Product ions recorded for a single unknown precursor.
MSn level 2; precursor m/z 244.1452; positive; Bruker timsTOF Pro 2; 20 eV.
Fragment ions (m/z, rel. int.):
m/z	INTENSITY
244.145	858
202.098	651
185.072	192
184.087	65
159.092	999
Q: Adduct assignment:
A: [M+H]+
Q: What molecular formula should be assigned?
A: C14H17N3O
Q: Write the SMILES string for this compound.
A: Cn1cc(-c2cccc(C(=O)NC(C)C)c2)cn1
Q: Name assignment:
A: 3-(1-methyl-1H-pyrazol-4-yl)-N-(propan-2-yl)benzamide
